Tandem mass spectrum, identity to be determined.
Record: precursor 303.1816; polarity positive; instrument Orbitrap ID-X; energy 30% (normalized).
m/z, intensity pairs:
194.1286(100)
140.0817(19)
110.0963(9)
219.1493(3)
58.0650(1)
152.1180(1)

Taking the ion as [M+H]+, the neutral mass is 303.1816 - 1.0073 = 302.1743 Da.
10 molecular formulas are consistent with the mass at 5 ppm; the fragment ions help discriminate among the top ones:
C16H22N4O2 +0.2 ppm, 100%
C8H24ClFN8O -0.8 ppm, 76%
C11H23ClN8 +3.0 ppm, 86%
C13H23FN4O3 -3.6 ppm, 98%
Fragment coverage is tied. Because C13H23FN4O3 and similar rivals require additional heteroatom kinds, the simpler C16H22N4O2 is chosen (+0.2 ppm; RDBE 8).
Breaking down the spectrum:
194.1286 C10H16N3O+, loss of C6H7NO
140.0817 C6H10N3O+, loss of C10H13NO
110.0963 C7H12N+, loss of C9H11N3O2
Fragments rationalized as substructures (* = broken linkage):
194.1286 *CC1CCCN(Cc2noc(C)n2)C1
110.0963 *CC1CCCN(C*)C1
Spectrum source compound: Cc1cccc(OCC2CCCN(Cc3noc(C)n3)C2)n1, C16H22N4O2.
Isomeric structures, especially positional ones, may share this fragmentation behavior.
